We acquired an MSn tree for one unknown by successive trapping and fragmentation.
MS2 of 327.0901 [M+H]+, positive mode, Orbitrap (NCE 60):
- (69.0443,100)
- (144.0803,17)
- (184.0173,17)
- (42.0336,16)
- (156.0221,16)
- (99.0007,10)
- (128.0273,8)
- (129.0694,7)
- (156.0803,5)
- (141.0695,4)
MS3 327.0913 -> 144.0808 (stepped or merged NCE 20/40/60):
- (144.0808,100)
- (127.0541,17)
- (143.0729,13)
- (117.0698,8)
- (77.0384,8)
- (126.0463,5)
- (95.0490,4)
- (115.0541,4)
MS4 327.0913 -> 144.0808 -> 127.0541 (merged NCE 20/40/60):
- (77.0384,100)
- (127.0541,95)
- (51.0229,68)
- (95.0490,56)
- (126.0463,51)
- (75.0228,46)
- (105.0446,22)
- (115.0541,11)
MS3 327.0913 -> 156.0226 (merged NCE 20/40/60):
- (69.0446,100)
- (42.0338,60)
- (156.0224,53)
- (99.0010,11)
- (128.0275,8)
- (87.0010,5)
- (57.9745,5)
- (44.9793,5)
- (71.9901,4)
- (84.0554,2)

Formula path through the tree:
C16H15N4O2S+ -(C6H5N3O2S)-> C10H10N+ -(H3N)-> C10H7+
C16H15N4O2S+ -(C11H9NO)-> C5H6N3OS+
Based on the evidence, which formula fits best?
C16H14N4O2S
Structure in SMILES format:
Cc1n[nH]c(SCC(=O)Nc2ccc3ccccc3c2)nc1=O
